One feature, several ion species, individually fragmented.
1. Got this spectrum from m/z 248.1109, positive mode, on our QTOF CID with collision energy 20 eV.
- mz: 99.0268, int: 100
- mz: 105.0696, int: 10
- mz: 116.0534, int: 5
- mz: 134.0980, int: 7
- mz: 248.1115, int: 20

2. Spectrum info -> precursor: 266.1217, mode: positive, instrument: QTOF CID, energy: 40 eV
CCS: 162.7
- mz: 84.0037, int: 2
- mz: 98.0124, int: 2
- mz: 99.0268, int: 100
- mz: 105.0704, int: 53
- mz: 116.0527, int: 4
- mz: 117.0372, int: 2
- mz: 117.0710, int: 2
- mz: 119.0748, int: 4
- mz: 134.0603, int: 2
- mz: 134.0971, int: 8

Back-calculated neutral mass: 265.1142 from 248.1109 as [M+H-H2O]+; 265.1144 from 266.1217 as [M+H]+.
FORMULA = C14H19NO2S
FRAGMENTS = from the [M+H]+ precursor, 134.0971 C9H12N+; 119.0748 C5H13NS+; 116.0527 C5H10NS+; 105.0704 C8H9+; 99.0268 C5H7S+
NAME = N-[(3-hydroxythiolan-3-yl)methyl]-2-(4-methylphenyl)acetamide
SMILES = c1cc(CC(=O)NCC2(O)CCSC2)ccc1C
